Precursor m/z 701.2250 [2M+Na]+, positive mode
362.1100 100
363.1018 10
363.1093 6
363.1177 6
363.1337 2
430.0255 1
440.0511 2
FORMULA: C16H16F3N3O2
PRECURSOR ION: C32H32F6N6NaO4+
INSTRUMENT: Bruker timsTOF Pro 2
COLLISION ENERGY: 20 eV
CCS: 260.4
